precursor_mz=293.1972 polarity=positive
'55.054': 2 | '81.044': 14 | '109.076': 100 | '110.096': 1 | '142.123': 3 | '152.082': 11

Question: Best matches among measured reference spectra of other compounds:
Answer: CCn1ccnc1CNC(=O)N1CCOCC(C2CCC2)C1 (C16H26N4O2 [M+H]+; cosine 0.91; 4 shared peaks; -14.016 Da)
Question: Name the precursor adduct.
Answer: [M+H]+
Question: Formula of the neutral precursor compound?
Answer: C15H24N4O2
Question: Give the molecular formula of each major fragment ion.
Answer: 152.082 C7H10N3O+; 109.076 C6H9N2+; 81.044 C4H5N2+
Question: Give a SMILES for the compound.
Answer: c1cnc(CNC(=O)N2CC(C)(C)C3COCC32)n1CC
Question: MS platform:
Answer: Orbitrap ID-X
Question: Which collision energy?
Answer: NCE 60
